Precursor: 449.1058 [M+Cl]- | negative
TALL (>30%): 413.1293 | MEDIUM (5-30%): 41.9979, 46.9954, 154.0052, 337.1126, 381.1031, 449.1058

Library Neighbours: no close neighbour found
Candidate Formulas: C22H23ClF4O (-2.3 ppm), C15H17F3N8O3 (-2.8 ppm), C19H27ClN2O4S (-3.9 ppm), C17H28F2O5S2 (+4.3 ppm); 93 CHNOPSFCl formulas within 5 ppm
Formula: C19H27ClN2O4S
Fragments: 413.1293 C19H26ClN2O4S-; 46.9954 CH3S-; 41.9979 CNO-
Neutral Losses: ClH (hydrogen chloride) to 413.1293
Diagnostic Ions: 41.9979 = cyanate
Rdbe: 7
Groups: ester, amide, methoxy, thioether, benzene ring, aryl chloride
Smiles: C(C(C)C)C(NC(=O)c1ccc(Cl)cc1)C(=O)NC(CCSC)C(=O)OC
Instrument: Orbitrap ID-X
Collision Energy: merged NCE 15/20/60
